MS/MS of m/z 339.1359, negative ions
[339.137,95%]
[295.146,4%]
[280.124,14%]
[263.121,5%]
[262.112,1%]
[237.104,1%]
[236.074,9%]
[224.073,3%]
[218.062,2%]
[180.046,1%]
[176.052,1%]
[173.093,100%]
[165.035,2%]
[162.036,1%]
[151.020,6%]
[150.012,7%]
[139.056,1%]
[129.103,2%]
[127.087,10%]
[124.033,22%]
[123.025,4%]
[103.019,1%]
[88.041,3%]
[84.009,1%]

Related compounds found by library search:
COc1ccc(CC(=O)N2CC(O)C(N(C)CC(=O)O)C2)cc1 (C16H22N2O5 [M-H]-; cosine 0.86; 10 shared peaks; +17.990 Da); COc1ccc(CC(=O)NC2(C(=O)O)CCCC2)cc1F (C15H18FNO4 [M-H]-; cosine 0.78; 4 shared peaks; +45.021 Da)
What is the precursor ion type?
[M-H]-
Neutral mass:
340.1435
Formulas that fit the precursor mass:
C16H21FN2O5 (-0.8 ppm), C22H19F3 (-2.1 ppm), C14H26FO6P (-5.7 ppm), C20H21FN2S (+6.6 ppm), C16H21F5O2 (-8.8 ppm); 62 CHNOPSFCl formulas within 10 ppm
Identify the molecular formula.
C16H21FN2O5
What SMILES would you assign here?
C(=O)(O)CN(C)C1CN(C(=O)Cc2ccc(OC)c(F)c2)CC1O
MS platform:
Bruker timsTOF Pro 2
Collision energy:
stepped 20/40/60 eV
CCS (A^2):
186.3
